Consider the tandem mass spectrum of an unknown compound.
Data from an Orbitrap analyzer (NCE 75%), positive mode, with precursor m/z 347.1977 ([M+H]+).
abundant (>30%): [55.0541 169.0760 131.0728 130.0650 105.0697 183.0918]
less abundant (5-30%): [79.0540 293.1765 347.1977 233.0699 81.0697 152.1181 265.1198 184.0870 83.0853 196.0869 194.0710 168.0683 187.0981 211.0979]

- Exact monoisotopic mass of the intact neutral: 346.1906
- The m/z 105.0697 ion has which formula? C8H9+
- Which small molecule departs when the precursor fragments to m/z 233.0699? C7H16N
- Which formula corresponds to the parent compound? C20H22N6
- Structure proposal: C1CCCCC1c1nc2c3cnn(-c4cc(C)ccc4C)c3ncn2n1
